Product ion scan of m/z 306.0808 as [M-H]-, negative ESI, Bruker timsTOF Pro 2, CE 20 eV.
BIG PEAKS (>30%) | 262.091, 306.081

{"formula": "C15H17NO4S", "fragments": "262.091 C14H16NO2S-", "groups": "carboxylic acid, amide, thiophene", "smiles": "O=C(O)c1csc(NC(=O)C23CC4CC(CC(C4)O2)C3)c1", "name": "5-{2-oxatricyclo[3.3.1.1,3,7]decane-1-amido}thiophene-3-carboxylic acid"}
